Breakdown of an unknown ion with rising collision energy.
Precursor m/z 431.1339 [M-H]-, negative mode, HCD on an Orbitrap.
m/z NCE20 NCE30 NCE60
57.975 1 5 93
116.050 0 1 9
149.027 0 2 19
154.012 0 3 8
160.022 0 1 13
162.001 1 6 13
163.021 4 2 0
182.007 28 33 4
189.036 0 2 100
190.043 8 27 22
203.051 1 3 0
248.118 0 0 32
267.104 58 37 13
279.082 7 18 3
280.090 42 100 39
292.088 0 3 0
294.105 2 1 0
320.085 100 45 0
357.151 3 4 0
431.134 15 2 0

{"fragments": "320.085 C18H14N3OS-; 248.118 C16H14N3-; 57.975 CNS-", "formula": "C24H21FN4OS", "smiles": "c1cc(NC(=O)CSc2nnc(Cc3ccccc3)n2Cc2ccccc2)ccc1F"}
